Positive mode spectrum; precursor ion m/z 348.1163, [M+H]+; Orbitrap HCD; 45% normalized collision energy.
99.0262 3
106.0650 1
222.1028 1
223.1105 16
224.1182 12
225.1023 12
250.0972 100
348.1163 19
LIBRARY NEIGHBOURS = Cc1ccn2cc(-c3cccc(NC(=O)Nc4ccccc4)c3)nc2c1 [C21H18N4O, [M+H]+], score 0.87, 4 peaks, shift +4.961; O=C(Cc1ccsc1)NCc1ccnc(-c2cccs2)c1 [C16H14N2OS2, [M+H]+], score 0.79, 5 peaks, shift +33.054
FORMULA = C20H17N3OS
PRECURSOR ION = C20H18N3OS+
FRAGMENTS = 250.0972 C15H12N3O+, 224.1182 C14H14N3+, 99.0262 C5H7S+
SMILES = Cc1ccc2nc(-c3ccc(NC(=O)Cc4cccs4)cc3)[nH]c2c1
NAME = N-[4-(5-methyl-1H-benzimidazol-2-yl)phenyl]-2-(2-thienyl)acetamide
